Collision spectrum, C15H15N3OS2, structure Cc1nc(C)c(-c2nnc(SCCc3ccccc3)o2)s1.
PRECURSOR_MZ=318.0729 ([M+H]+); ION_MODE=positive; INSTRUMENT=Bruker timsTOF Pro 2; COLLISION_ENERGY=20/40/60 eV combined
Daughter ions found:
# m/e, Relative
70.029, 15
70.995, 16
77.039, 8
79.054, 7
85.970, 11
86.006, 6
103.055, 6
105.070, 43
113.030, 11
114.001, 12
139.033, 11
140.017, 5
155.028, 28
182.039, 10
214.011, 18
318.073, 100
CCS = 178.2
